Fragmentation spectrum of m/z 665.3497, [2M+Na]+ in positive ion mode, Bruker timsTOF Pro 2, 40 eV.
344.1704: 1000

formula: C15H23N5O3
